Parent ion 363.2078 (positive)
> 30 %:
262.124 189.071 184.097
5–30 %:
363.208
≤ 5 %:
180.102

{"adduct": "[M+H]+", "formula": "C20H27FN2O3", "fragments": "262.124 C15H17FNO2+; 189.071 C12H10FO+; 184.097 C9H14NO3+", "groups": "amide; alcohol; benzene ring; piperidine; aryl fluoride", "smiles": "CC1Cc2cc(F)ccc2C(C)N1C(=O)CCC(=O)N1CCC(O)CC1", "instrument": "Orbitrap ID-X", "collision_energy": "NCE 15"}
